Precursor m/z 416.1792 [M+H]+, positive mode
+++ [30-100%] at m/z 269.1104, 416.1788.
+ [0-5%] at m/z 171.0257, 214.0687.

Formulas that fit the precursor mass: C15H29ClF2N5O2P (+0.9 ppm), C14H22FN9O5 (-2.1 ppm), C22H23F2N3O3 (+2.8 ppm), C19H28Cl2FN5 (+3.2 ppm), C17H21F4N7O (-5.9 ppm); 123 CHNOPSFCl formulas within 10 ppm. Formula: C22H23F2N3O3. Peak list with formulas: 269.1104 C13H15F2N2O2+. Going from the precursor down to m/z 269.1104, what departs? C9H9NO. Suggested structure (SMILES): O=C(c1cccc(OC(F)F)c1)N1CCN(CC(=O)N2CCc3ccccc32)CC1. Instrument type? Bruker timsTOF Pro 2. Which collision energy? 20 eV. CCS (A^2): 207.3.
